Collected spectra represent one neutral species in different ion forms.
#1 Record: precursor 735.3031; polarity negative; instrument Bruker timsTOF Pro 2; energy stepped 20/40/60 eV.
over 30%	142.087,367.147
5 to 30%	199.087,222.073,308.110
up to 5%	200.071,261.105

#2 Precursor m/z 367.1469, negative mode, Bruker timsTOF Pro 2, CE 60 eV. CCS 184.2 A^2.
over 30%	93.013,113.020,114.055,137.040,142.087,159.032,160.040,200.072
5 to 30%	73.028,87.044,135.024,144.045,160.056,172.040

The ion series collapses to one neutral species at 368.1552 from 735.3031 as [2M-H]-; 368.1542 from 367.1469 as [M-H]-.
Q: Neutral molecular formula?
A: C18H22F2N2O4
Q: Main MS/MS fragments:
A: from the [2M-H]- precursor, 367.147 C18H21F2N2O4-; 142.087 C7H12NO2-
Q: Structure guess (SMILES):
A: CC(=O)NC(CC(=O)N(CC(C)C(=O)O)C1CC1)c1c(F)cccc1F
